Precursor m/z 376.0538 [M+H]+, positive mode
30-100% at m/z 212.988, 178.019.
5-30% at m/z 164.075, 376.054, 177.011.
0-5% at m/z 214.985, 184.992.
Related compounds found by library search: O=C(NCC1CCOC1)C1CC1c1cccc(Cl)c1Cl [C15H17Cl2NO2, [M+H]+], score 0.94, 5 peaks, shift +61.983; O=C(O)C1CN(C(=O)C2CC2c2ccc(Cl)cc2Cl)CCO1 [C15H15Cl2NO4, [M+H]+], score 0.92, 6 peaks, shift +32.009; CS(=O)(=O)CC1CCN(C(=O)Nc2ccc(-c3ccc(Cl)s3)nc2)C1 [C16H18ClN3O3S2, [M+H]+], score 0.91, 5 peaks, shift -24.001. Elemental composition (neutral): C16H19Cl2NO3S. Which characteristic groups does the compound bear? amide, sulfone, benzene ring, aryl chloride. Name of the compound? 4-[2-(3,4-dichlorophenyl)cyclopropanecarbonyl]-7-methyl-1lambda6,4-thiazepane-1,1-dione. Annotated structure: CC1CCN(C(=O)C2CC2c2ccc(Cl)c(Cl)c2)CCS1(=O)=O. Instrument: Bruker timsTOF Pro 2. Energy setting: 20 eV. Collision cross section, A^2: 184.6.
